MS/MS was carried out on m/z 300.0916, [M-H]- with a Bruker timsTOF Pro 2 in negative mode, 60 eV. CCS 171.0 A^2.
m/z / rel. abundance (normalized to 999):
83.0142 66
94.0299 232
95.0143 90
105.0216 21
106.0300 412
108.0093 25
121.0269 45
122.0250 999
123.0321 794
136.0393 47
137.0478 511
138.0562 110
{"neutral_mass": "301.0984", "precursor_ion": "C13H18NO5S-", "fragments": "137.0478 C7H7NO2-; 122.0250 C6H4NO2-; 106.0300 C6H4NO-", "formula": "C13H19NO5S", "rdbe": "5", "groups": "phenol, methoxy, aniline nitrogen, sulfonamide, benzene ring", "smiles": "c1(O)cc(NS(=O)(=O)CC2CCCCO2)cc(OC)c1"}
